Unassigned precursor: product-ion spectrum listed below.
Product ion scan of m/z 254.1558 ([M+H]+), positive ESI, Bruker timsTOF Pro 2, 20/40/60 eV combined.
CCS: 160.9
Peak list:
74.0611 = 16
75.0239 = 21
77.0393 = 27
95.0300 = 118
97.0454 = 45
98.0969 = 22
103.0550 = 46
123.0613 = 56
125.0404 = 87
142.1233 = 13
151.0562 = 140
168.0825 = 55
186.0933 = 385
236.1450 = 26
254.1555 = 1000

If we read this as [M+H]+, the neutral should be 254.1558 - 1.0073 = 253.1485 Da.
Candidates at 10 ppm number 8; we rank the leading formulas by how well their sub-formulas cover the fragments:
C14H20FNO2 +2.8 ppm, 100%
C7H17F2N7O +8.9 ppm, 87%
C17H19NO +7.3 ppm, 79%
Most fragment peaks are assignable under C14H20FNO2, so it is kept (+2.8 ppm, RDBE 5).
Can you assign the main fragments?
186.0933 C9H13FNO2+, loss of C5H8
151.0562 C9H8FO+, loss of C5H13NO
125.0404 C7H6FO+, loss of C7H15NO
123.0613 C8H8F+, loss of C6H13NO2
95.0300 C6H4F+, loss of C8H17NO2
Substructures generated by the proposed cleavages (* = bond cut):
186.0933 *NCC(O)COc1ccc(F)cc1
151.0562 *CC(*)COc1ccc(F)cc1
125.0404 *COc1ccc(F)cc1
95.0300 *c1ccc(F)cc1
Formula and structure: C14H20FNO2; OC(CNC1CCCC1)COc1ccc(F)cc1
